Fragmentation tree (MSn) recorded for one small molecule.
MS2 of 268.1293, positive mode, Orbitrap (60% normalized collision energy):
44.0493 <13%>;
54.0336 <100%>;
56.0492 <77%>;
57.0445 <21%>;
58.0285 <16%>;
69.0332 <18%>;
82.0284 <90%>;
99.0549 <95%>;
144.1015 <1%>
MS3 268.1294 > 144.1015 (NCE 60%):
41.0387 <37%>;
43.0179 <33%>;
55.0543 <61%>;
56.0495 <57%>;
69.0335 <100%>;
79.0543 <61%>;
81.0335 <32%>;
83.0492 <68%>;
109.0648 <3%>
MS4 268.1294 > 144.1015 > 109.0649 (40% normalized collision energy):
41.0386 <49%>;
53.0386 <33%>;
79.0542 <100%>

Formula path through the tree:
C12H18N3O4+ -(C5H4N2O2)-> C7H14NO2+ -(H5NO)-> C7H9O+
1. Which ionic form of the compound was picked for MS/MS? [M+H]+
2. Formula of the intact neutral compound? C12H17N3O4
3. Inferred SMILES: Cc1cc(NC(=O)NCC2CC3COCC3O2)on1
